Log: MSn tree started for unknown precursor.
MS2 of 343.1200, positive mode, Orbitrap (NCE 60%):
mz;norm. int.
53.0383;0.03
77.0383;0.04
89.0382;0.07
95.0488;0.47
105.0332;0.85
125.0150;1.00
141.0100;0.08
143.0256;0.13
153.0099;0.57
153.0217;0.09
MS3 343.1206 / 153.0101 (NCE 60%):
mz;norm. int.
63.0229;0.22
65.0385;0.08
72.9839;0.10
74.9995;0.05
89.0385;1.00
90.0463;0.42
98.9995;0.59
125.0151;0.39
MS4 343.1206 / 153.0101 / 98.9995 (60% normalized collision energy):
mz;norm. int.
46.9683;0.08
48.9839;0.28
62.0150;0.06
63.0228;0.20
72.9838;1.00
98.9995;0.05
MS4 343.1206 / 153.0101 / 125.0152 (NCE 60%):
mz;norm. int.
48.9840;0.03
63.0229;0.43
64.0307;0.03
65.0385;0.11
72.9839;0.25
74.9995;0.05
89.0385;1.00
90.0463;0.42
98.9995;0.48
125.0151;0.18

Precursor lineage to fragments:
C19H20ClN2O2+, minus C11H14N2O gives C8H6ClO+, minus C3H2O gives C5H4Cl+
C19H20ClN2O2+, minus C11H14N2O gives C8H6ClO+, minus CO gives C7H6Cl+
adduct: [M+H]+
formula: C19H19ClN2O2
smiles: Cc1ccc(Cl)cc1C(=O)N1CCN(C(=O)c2ccccc2)CC1
